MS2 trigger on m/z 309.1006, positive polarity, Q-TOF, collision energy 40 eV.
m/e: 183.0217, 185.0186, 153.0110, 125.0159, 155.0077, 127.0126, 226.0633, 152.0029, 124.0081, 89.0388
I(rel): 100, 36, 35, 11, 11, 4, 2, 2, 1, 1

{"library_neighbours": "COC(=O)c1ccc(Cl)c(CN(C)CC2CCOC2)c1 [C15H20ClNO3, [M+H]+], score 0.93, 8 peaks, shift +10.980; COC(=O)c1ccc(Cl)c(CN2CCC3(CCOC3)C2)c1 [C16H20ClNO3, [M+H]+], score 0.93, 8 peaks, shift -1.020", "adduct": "[M+H]+", "formula": "C15H17ClN2O3", "rdbe": "8", "smiles": "COC(=O)c1ccc(Cl)c(CN(C)Cc2cc(C)on2)c1"}
